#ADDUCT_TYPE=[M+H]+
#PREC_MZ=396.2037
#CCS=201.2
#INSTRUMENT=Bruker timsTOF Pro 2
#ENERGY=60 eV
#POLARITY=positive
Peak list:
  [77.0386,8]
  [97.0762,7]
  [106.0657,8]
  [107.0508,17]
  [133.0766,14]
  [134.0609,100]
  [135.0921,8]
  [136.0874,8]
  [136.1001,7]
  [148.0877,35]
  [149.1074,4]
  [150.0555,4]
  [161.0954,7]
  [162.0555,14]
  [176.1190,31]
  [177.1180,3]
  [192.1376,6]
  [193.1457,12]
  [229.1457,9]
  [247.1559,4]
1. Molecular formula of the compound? C21H25N5O3
2. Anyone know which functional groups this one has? amide; lactam; tertiary amine; aniline nitrogen; benzene ring; pyridine; piperazine
3. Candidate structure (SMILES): c12ccccc1OCC(=O)N2CCC(=O)Nc1ccc(N2CCN(C)CC2)cn1
